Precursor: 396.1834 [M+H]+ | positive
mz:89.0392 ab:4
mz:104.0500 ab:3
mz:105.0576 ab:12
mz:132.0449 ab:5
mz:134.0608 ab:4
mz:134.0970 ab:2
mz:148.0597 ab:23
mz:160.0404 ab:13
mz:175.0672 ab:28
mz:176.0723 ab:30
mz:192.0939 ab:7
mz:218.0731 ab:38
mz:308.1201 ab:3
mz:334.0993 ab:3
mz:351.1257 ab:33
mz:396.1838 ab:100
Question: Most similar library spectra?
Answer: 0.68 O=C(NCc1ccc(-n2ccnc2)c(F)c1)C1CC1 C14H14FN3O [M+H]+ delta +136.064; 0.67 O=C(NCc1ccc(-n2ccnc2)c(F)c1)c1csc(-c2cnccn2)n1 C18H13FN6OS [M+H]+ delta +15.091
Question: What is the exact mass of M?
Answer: 395.1758
Question: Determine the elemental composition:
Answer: C21H22FN5O2
Question: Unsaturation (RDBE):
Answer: 13
Question: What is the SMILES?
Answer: CN(C)C(=O)c1ccc(CNC(=O)NCc2ccc(-n3ccnc3)c(F)c2)cc1
Question: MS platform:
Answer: Bruker timsTOF Pro 2
Question: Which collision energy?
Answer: stepped 20/40/60 eV
Question: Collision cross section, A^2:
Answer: 186.7
